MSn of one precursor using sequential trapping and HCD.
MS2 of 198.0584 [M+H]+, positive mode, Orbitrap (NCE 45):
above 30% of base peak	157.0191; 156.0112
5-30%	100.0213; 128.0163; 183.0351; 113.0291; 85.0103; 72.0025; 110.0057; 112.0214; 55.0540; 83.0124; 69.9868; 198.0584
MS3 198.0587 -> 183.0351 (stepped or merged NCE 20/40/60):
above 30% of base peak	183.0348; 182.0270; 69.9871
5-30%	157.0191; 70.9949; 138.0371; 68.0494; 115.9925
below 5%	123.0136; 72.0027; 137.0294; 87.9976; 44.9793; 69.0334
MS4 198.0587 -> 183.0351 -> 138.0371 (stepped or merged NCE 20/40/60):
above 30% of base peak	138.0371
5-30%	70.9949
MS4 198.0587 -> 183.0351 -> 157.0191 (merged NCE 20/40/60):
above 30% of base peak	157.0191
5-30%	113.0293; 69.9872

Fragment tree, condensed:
C9H12NO2S+ -(CH3)-> C8H9NO2S+ -(CHO2)-> C7H8NS+
C9H12NO2S+ -(CH3)-> C8H9NO2S+ -(C2H2)-> C6H7NO2S+
FORMULA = C9H11NO2S
SMILES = Cc1nc(CC2CC2)sc1C(=O)O
